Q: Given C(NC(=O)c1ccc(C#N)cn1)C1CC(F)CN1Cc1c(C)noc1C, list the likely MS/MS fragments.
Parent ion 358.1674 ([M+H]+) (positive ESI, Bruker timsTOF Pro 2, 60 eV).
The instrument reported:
* 68.0506 [100] C4H6N+
* 80.0503 [3]
* 82.0660 [11] C5H8N+
* 102.0716 [18] C5H9FN+
* 103.0298 [21]
* 110.0608 [37]
* 131.0256 [5]
* 232.0871 [3]
CCS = 185.3
